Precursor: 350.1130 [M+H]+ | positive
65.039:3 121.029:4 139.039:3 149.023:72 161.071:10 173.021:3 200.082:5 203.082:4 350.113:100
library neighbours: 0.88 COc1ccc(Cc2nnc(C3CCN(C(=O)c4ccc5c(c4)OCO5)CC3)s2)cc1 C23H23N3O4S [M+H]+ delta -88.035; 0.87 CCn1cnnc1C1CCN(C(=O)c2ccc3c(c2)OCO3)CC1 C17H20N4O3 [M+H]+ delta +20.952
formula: C19H15N3O4
precursor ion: C19H16N3O4+
smiles: Cn1nc(-c2ccc(NC(=O)c3ccc4c(c3)OCO4)cc2)ccc1=O
instrument: Orbitrap ID-X
collision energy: stepped or merged NCE 20/45/60
